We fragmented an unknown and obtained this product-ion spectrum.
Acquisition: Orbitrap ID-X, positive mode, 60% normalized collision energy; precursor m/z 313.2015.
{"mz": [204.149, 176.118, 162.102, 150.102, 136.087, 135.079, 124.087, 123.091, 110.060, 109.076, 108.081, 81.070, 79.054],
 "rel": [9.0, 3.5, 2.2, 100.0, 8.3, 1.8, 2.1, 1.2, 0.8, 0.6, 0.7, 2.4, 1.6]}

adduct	[M+H]+
neutral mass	312.1950
precursor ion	C18H25N4O+
fragments	204.149 C12H18N3+; 176.118 C10H14N3+; 150.102 C8H12N3+; 136.087 C7H10N3+
formula	C18H24N4O
rdbe	9
groups	aniline nitrogen; pyridine; piperidine; pyrimidine
smiles	CCc1cnc(N2CCCC(COc3ccnc(C)c3)C2)nc1
